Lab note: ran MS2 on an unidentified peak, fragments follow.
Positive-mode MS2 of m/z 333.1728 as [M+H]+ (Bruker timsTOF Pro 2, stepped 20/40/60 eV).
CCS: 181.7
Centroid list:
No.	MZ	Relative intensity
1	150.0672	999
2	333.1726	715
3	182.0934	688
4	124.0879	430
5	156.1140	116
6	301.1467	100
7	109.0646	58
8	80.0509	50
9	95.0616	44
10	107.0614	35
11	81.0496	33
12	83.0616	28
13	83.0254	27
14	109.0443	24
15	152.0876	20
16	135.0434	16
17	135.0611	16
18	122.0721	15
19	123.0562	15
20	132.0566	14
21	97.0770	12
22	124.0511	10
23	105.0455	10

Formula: C17H21FN4O2
Smiles: COCCc1cc(NC(=O)NC2CC2c2ccc(F)cc2)n(C)n1
